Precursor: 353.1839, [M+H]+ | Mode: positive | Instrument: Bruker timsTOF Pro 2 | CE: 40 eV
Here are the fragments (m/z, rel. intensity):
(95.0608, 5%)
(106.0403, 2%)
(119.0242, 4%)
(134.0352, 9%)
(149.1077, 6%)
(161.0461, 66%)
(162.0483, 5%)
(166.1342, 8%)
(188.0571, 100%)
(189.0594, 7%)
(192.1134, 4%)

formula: C17H20N8O
smiles: Cn1cc(CC2CCN(C(=O)Nc3ccc(-n4nccn4)nc3)C2)cn1
